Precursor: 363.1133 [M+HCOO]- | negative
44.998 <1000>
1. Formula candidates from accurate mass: C15H18N4O2S (+0.2 ppm), C13H20FN2O4P (+2.0 ppm), C10H21F3N4S2 (-2.8 ppm); 28 CHNOPSFCl formulas within 5 ppm
2. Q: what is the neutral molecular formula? C15H18N4O2S
3. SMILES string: O=C(NCc1nccnc1-c1cccs1)NC1CCOCC1
4. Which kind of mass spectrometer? Orbitrap ID-X
5. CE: NCE 20%
